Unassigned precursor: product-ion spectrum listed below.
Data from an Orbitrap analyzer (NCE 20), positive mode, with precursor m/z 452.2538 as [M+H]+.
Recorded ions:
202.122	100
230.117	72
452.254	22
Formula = C26H33N3O4
Smiles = CCC(C)C(C(=O)Nc1cccc(OCCN2CCOCC2)c1)N1Cc2ccccc2C1=O
